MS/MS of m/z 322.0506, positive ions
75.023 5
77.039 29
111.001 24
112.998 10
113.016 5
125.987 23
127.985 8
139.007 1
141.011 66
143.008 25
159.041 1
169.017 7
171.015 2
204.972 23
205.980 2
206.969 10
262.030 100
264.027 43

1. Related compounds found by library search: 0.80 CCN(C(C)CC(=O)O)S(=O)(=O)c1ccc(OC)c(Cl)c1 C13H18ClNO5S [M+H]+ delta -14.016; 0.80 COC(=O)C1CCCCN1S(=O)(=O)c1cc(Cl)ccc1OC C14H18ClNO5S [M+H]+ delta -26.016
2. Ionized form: [M+H]+
3. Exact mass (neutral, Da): 321.0438
4. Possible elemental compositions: C14H7N7OS (+0.1 ppm), C12H16ClNO5S (-1.4 ppm), C11H13FNO7P (+6.1 ppm); 82 CHNOPSFCl formulas within 10 ppm
5. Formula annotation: C12H16ClNO5S
6. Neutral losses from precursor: C2H4O2 (acetic acid) to 262.030
7. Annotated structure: CCN(CCC(=O)O)S(=O)(=O)c1ccc(Cl)c(OC)c1
8. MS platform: Bruker timsTOF Pro 2
9. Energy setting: 20/40/60 eV combined
10. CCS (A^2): 165.4
